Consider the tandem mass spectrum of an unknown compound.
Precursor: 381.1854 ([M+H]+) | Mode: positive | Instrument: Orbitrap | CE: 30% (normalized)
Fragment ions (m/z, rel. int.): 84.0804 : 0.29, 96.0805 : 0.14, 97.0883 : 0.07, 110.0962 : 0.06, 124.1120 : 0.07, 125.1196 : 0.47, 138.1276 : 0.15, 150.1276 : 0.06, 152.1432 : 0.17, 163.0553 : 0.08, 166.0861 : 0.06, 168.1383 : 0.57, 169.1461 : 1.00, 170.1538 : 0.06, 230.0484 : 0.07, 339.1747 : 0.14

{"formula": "C19H28N2O4S", "smiles": "CC(=O)Nc1cc(S(=O)(=O)N2CCCC(CC3CCOC3)C2)ccc1C"}
